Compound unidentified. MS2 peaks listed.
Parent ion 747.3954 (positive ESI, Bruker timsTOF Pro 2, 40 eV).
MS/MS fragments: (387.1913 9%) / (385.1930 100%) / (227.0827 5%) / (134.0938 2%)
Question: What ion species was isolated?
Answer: [2M+Na]+
Question: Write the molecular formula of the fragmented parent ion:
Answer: C40H60N4NaO4S2+
Question: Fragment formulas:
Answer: 227.0827 C8H16N2NaO2S+
Question: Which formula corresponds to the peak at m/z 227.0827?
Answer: C8H16N2NaO2S+
Question: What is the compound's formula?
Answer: C20H30N2O2S
Question: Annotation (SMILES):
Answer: CC1CC(C)CN(S(=O)(=O)N2CC3CCCCC32c2ccccc2)C1
Question: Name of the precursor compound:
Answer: 7-[(3,5-dimethylpiperidin-1-yl)sulfonyl]-6-phenyl-7-azabicyclo[4.2.0]octane
